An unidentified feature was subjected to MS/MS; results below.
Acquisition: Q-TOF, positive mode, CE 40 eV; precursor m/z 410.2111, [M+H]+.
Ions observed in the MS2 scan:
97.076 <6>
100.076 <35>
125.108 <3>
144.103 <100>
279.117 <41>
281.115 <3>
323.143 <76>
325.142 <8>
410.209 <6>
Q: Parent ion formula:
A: C20H32N3O4S+
Q: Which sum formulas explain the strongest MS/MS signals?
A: 323.143 C16H23N2O3S+, 279.117 C14H19N2O2S+, 144.103 C7H14NO2+
Q: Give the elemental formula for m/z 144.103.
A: C7H14NO2+
Q: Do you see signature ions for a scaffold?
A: 100.076 = methylene-morpholinium
Q: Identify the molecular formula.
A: C20H31N3O4S
Q: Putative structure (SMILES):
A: c1(S(=O)(=O)N2CCN(CC(O)CN3CCOCC3)CC2)ccc2c(c1)CCC2
